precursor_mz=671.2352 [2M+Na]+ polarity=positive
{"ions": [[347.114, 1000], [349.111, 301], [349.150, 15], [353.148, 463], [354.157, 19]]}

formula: C16H21ClN2O3
instrument: Bruker timsTOF Pro 2
collision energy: stepped 20/40/60 eV
ccs: 254.3
